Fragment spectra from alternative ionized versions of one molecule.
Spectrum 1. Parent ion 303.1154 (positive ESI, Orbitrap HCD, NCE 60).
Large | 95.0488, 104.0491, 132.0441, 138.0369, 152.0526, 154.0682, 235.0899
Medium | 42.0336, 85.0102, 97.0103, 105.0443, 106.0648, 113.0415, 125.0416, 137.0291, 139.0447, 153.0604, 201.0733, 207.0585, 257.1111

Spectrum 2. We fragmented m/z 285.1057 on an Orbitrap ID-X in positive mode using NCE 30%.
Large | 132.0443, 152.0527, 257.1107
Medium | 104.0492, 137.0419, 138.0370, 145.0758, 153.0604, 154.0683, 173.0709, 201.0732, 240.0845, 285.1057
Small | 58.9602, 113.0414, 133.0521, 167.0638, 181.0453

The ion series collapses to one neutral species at 302.1081 from 303.1154 as [M+H]+, 302.1090 from 285.1057 as [M+H-H2O]+.
Q: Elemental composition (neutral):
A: C16H18N2O2S
Q: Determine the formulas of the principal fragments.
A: from the [M+H]+ precursor, 154.0682 C8H12NS+; 152.0526 C8H10NS+; 138.0369 C7H8NS+; 132.0441 C8H6NO+; 104.0491 C7H6N+
Q: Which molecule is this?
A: N'-[1-(5-ethyl-2-thienyl)ethylidene]-2-hydroxy-2-phenylacetohydrazide
Q: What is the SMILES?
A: CCc1ccc(C(C)=NNC(=O)C(O)c2ccccc2)s1
